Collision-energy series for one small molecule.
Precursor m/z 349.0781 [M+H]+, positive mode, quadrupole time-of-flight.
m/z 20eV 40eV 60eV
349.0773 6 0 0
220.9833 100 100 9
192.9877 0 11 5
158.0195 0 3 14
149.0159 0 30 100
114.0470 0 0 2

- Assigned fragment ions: 220.9833 C11H6ClOS+, 192.9877 C10H6ClS+, 158.0195 C10H6S+
- Molecular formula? C17H17ClN2O2S
- Tentative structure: CCN(C(=O)c1csc(-c2ccc(Cl)cc2)c1)C1CCNC1=O
